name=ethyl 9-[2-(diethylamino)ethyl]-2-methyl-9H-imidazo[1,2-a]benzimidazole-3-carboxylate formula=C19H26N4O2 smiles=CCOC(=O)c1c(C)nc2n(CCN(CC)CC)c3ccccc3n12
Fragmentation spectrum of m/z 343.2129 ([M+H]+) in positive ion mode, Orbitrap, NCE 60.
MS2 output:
44.0493 [0.21] [C2H6N+]
72.0804 [0.41] [C4H10N+]
100.1117 [1.00] [C6H14N+]
